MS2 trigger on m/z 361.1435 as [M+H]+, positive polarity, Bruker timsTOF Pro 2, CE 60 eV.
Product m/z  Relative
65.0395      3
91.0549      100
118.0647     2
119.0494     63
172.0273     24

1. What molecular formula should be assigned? C18H21ClN4O2
2. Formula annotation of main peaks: 172.0273 C6H7ClN3O+, 119.0494 C8H7O+, 91.0549 C7H7+, 65.0395 C5H5+
3. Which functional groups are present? amide, benzene ring, piperidine, aryl chloride
4. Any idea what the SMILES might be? Cc1ccc(C(=O)NC2CCN(c3cnn(C)c(=O)c3Cl)CC2)cc1
5. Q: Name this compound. N-[1-(5-chloro-1-methyl-6-oxo-1,6-dihydropyridazin-4-yl)piperidin-4-yl]-4-methylbenzamide
